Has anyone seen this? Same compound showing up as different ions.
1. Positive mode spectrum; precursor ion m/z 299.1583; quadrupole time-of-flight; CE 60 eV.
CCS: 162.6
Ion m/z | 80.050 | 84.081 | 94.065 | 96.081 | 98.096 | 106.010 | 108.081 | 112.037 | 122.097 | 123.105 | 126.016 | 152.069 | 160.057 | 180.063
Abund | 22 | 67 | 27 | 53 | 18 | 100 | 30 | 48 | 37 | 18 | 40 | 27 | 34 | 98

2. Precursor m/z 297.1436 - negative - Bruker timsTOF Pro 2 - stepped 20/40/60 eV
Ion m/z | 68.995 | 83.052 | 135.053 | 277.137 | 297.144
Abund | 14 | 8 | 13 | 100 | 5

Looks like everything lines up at 298.1510 from 299.1583 as [M+H]+, 298.1509 from 297.1436 as [M-H]- neutral.
{"formula": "C12H21F3N2O3", "fragments": "from the [M-H]- precursor, 277.137 C12H19F2N2O3-; 83.052 C5H7O-; 68.995 CF3-", "smiles": "COCC(O)CN1CCCC(C(=O)NCC(F)(F)F)C1"}
